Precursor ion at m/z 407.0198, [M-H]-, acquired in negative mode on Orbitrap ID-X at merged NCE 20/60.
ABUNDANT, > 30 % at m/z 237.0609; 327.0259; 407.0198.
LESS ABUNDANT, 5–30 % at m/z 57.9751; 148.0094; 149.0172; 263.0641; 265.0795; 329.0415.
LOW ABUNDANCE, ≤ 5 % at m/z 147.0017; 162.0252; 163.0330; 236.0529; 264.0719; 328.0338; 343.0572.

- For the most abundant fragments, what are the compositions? 329.0415 C16H13N2O2S2-; 327.0259 C16H11N2O2S2-; 148.0094 C7H4N2S-
- formula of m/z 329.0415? C16H13N2O2S2-
- Which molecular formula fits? C17H16N2O4S3
- Structure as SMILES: CS(=O)(=O)c1nc2ccc(NS(=O)(=O)c3ccc4c(c3)CCC4)cc2s1
